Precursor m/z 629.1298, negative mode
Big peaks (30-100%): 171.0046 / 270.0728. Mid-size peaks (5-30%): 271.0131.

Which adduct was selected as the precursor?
[2M-H]-
Elemental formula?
C15H13N3O3S
Precursor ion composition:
C30H25N6O6S2-
Instrument:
Bruker timsTOF Pro 2
Energy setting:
60 eV
CCS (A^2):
223.3
